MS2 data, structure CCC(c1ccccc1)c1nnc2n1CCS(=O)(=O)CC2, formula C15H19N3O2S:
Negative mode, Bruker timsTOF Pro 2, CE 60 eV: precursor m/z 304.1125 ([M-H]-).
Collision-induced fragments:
No. 质荷比 相对强度 归属
1 63.9624 356 O2S-
2 90.9860 1000 C2H3O2S-
3 102.0463 116 C8H6-
4 116.0503 798
5 183.0802 937
6 185.0941 165
7 210.1045 181 C13H12N3-
8 212.1185 108 C13H14N3-
